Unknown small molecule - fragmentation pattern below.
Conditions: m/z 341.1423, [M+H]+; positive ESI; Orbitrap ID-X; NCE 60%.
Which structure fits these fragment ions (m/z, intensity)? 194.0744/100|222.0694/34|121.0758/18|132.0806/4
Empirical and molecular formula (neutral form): C18H20N4OS. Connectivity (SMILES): O=C(CSc1cc(N2CCCC2)ncn1)N1CCc2ccccc21.
